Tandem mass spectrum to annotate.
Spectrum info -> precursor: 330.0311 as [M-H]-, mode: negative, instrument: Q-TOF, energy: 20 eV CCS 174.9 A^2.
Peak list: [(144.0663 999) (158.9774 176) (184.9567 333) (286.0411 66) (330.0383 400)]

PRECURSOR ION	C14H14Cl2NO4-
FRAGMENTS	184.9567 C8H3Cl2O-; 158.9774 C7H5Cl2-; 144.0663 C6H10NO3-
FORMULA	C14H15Cl2NO4
RDBE	7
SMILES	O=C(O)CC1CN(C(=O)Cc2cc(Cl)ccc2Cl)CCO1
